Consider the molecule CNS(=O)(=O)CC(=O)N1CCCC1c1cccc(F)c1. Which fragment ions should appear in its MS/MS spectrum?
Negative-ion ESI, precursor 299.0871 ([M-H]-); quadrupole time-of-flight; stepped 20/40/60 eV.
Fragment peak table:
m/z, INTENSITY, assignment
76.971, 18.3, CHO2S-
86.025, 9.6, 
95.030, 42.6, C6H4F-
133.991, 20.5, C3H4NO3S-
135.026, 7.9, C8H4FO-
164.088, 5.7, C10H11FN-
221.109, 100.0, 
299.088, 91.7, C13H16FN2O3S-
Ion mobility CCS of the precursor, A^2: 166.7
